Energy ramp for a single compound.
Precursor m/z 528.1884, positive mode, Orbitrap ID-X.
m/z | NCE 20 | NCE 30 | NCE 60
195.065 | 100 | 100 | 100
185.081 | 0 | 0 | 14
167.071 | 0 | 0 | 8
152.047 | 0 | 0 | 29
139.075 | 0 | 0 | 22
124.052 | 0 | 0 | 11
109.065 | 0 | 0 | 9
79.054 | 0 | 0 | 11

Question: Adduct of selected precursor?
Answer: [M+H]+
Question: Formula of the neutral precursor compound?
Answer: C27H29NO10
Question: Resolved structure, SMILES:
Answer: c1ccc(COC(=O)c2cc(OC)c(OC)c(OC)c2)nc1COC(=O)c1cc(OC)c(OC)c(OC)c1
Question: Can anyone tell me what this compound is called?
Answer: Pirozadil
